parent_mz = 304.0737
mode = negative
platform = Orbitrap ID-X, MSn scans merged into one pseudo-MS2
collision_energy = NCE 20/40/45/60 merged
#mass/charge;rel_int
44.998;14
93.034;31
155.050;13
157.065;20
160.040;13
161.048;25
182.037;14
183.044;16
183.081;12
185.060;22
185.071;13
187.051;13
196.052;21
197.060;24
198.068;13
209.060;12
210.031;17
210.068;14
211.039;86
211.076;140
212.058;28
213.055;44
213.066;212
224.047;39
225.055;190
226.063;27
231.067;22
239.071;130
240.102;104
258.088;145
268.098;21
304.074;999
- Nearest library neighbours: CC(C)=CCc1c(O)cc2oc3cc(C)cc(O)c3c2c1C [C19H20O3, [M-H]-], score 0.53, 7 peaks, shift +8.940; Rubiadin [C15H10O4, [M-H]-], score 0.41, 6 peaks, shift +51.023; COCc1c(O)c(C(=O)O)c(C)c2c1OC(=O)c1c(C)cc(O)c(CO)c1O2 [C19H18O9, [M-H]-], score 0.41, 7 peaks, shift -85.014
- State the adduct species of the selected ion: [M-H]-
- What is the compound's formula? C16H16ClNO3
- Formula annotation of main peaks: 240.102 C15H14NO2-, 239.071 C15H11O3-, 225.055 C14H9O3-, 213.055 C13H9O3-, 211.076 C14H11O2-, 211.039 C13H7O3-, 93.034 C6H5O-
- Compound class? Benzazepines
- Structural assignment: Oc1ccc(C2CNCCc3c2cc(O)c(O)c3Cl)cc1
- Annotated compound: fenoldopam
